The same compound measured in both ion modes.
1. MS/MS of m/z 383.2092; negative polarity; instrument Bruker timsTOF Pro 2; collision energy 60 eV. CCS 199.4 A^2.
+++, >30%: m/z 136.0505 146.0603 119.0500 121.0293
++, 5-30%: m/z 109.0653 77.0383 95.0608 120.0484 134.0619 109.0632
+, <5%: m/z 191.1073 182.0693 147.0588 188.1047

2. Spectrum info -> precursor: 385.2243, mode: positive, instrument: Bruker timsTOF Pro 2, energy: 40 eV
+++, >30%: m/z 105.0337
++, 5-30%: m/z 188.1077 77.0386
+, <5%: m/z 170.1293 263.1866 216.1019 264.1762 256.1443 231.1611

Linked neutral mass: 384.2165 from 383.2092 as [M-H]-; 384.2170 from 385.2243 as [M+H]+
Q: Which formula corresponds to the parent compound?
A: C21H28N4O3
Q: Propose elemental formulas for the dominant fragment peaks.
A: from the [M-H]- precursor, 146.0603 C9H8NO-; 136.0505 C6H6N3O-; 121.0293 C7H5O2-; 119.0500 C8H7O-; 77.0383 C6H5-
Q: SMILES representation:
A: COCCn1nc(C)c(NC(=O)C2CCCN(C(=O)c3ccccc3)C2)c1C
